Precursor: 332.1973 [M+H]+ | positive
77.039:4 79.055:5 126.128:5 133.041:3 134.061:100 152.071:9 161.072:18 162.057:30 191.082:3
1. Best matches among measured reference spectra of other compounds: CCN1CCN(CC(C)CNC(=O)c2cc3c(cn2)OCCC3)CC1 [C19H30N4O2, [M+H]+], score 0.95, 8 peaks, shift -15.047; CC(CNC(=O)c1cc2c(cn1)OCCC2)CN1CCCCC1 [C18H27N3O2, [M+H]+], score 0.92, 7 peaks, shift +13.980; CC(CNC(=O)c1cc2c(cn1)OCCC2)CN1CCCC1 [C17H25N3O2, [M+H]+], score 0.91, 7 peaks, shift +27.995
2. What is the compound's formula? C18H25N3O3
3. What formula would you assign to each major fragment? 191.082 C10H11N2O2+, 162.057 C9H8NO2+, 161.072 C9H9N2O+, 152.071 C8H10NO2+, 134.061 C8H8NO+, 126.128 C8H16N+, 79.055 C6H7+, 77.039 C6H5+
4. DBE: 8
5. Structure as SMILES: CC(C)CC1C(=O)NCCCN1C(=O)c1cc2c(cn1)OCCC2
6. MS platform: Bruker timsTOF Pro 2
7. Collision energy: 60 eV
8. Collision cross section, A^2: 177.9
